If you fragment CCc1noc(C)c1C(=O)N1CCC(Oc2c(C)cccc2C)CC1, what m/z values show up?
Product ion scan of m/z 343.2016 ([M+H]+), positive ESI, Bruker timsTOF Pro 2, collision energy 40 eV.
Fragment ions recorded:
major [> 30 %]: 68.013, 96.045, 138.055
moderate [5–30 %]: 84.081, 221.129
minor [≤ 5 %]: 82.029, 105.070, 167.082
